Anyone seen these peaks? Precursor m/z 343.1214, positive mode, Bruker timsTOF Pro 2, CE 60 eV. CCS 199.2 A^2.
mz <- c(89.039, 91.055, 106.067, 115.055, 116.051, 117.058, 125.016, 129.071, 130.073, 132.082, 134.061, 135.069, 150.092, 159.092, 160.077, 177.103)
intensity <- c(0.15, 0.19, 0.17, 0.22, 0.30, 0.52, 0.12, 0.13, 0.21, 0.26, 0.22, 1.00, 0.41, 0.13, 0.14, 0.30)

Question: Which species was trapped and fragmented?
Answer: [M+H]+
Question: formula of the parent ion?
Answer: C19H20ClN2O2+
Question: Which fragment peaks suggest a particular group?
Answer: 91.055 = benzyl/tropylium
Question: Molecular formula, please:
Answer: C19H19ClN2O2
Question: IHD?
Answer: 11
Question: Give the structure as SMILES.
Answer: c1cc(C2CC(NC(=O)c3cc(C4CC4)[nH]c(=O)c3)C2)ccc1Cl
